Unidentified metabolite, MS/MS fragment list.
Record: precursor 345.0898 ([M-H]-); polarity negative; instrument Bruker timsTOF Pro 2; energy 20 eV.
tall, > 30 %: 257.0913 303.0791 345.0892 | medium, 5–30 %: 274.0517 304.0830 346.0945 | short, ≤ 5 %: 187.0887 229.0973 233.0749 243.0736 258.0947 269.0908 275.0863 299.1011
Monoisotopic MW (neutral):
346.0963
Give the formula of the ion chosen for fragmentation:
C15H16F3N2O2S-
Main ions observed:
303.0791 C13H14F3N2OS-; 274.0517 C12H11F3NOS-; 257.0913 C12H12F3N2O-
Deduce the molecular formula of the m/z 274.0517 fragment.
C12H11F3NOS-
Identify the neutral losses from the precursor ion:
C2H2O (ketene) to 303.0791
What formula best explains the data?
C15H17F3N2O2S
Determine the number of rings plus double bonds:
7
Detected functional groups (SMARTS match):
amide, thioether, benzene ring, trifluoromethyl
Tentative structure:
CC(=O)N1CSCC1C(=O)NC(C)(c1ccccc1)C(F)(F)F
Assigned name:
3-acetyl-N-(1,1,1-trifluoro-2-phenylpropan-2-yl)-1,3-thiazolidine-4-carboxamide
